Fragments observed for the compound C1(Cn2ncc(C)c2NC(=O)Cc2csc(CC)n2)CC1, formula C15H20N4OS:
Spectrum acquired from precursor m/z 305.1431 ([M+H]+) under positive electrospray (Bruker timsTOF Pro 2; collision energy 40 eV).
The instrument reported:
126.038   999 <C6H8NS+>
98.072   629 <C4H8N3+>
154.033   188 <C7H8NOS+>
110.072   136 <C5H8N3+>
70.996   123
152.119   114 <C8H14N3+>
136.051   76 <C6H6N3O+>
178.098   67 <C9H12N3O+>
124.051   57 <C5H6N3O+>
208.080   39
81.045   32 <C4H5N2+>
